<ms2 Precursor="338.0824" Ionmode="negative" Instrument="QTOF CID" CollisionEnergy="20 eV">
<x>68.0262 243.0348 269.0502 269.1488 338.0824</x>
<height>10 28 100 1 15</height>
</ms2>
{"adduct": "[M-H]-", "formula": "C15H13N7OS", "groups": "thioether, benzene ring, pyrazole, pyrimidine", "name": "1-phenyl-6-{[2-(1H-1,2,4-triazol-1-yl)ethyl]sulfanyl}-1H,4H,5H-pyrazolo[3,4-d]pyrimidin-4-one", "smiles": "n1(CCSc2nc3c(cnn3-c3ccccc3)c(=O)[nH]2)cncn1"}
